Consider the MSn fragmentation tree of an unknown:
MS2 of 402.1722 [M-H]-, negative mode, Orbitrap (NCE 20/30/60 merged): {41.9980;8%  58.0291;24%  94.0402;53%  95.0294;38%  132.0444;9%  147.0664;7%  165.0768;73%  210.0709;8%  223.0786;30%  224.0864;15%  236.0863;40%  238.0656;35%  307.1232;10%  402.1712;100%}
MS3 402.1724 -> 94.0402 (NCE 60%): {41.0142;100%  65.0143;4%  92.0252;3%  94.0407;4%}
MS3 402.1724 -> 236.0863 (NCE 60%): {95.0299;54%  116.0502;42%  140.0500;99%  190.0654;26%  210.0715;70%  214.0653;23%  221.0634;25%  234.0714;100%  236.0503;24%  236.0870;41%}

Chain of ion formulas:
C23H21FN5O- -(C19H17FN2O)-> C4H4N3-
C23H21FN5O- -(C7H10N4O)-> C16H11FN-
{"formula": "C23H22FN5O", "smiles": "O=C(CCNc1ncccn1)NCC(c1ccc(F)cc1)c1c[nH]c2ccccc12"}
